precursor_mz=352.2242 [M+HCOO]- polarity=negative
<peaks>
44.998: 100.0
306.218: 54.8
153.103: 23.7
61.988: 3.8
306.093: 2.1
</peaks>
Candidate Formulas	C17H29N3O2 (+0.1 ppm), C10H29N9S (-2.2 ppm), C12H30ClN7 (+2.8 ppm), C14H30FN3O3 (-3.7 ppm)
Formula	C17H29N3O2
Smiles	O=C(NC1CC1)C1CCCN1C(=O)NC(C)C1CCCCC1
Instrument	Orbitrap ID-X
Collision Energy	15% (normalized)
